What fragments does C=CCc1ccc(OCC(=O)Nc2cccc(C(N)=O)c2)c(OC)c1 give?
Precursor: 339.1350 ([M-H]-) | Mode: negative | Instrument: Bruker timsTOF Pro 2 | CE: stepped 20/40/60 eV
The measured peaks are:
{339.136, 23}; {307.110, 4}; {281.130, 60}; {279.115, 6}; {266.107, 15}; {265.099, 3}; {223.100, 7}; {163.077, 34}; {148.053, 100}; {147.045, 5}; {136.041, 6}; {121.030, 4}
Collision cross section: 188.9
